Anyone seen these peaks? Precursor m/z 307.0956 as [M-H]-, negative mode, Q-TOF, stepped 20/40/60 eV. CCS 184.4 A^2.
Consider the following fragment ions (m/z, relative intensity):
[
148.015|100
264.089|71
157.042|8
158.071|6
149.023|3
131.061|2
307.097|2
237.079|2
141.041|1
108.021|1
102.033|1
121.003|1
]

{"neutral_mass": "308.1022", "precursor_ion": "C15H11N6O2-", "fragments": "264.089 C14H10N5O-; 158.071 C9H8N3-; 148.015 C6H2N3O2-", "neutral_losses": "CHNO (isocyanic acid) to 264.089", "formula": "C15H12N6O2", "rdbe": "13", "groups": "amide; benzene ring; pyrazole", "smiles": "NC(=O)c1nccnc1C(=O)Nc1cnn(-c2ccccc2)c1"}
